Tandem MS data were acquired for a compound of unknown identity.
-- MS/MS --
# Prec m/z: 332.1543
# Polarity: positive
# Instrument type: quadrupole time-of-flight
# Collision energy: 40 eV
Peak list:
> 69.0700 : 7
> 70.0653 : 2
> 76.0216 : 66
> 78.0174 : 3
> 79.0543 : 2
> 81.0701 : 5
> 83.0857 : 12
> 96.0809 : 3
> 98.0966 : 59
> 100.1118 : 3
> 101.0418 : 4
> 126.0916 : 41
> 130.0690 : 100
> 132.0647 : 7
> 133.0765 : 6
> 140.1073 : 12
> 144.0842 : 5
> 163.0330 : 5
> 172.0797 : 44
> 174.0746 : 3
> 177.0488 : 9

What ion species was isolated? [M+H]+. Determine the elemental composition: C16H21N5OS. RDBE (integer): 9. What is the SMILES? Cc1cccc(-n2nnnc2SCC(=O)N2CCCCCC2)c1.
